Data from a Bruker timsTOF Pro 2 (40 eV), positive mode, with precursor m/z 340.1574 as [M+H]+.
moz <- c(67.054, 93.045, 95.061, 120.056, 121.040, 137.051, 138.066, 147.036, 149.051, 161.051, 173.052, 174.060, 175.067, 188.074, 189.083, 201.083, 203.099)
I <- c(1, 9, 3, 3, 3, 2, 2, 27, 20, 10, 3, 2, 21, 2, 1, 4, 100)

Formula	C18H18FN5O
Smiles	C(=O)(NC1CCCN(c2ccc(C#N)cc2F)C1)c1cnc(C)cn1
